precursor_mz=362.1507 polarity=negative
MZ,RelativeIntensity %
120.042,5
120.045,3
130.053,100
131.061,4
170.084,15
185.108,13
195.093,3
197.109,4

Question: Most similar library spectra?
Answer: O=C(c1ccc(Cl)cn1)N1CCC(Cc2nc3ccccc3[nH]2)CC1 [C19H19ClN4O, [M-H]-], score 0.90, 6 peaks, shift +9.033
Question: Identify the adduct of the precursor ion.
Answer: [M-H]-
Question: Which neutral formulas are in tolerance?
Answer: C21H21N3O3 (-0.9 ppm), C13H23ClFN7O2 (-1.7 ppm), C14H26F4NO3P (-1.8 ppm), C9H24F2N7O4P (-4.3 ppm), C15H26ClN3O5 (+5.2 ppm); 66 CHNOPSFCl formulas within 10 ppm
Question: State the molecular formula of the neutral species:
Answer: C21H21N3O3
Question: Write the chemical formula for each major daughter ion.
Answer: 197.109 C13H13N2-; 185.108 C12H13N2-; 131.061 C8H7N2-
Question: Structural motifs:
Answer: carboxylic acid, amide, benzene ring, piperidine, imidazole
Question: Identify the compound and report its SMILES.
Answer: O=C(O)c1ccc(C(=O)N2CCC(Cc3nc4ccccc4[nH]3)CC2)cc1
Question: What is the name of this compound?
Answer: 4-{4-[(1H-1,3-benzodiazol-2-yl)methyl]piperidine-1-carbonyl}benzoic acid
Question: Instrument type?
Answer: Bruker timsTOF Pro 2
Question: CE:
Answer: 60 eV
Question: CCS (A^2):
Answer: 192.8
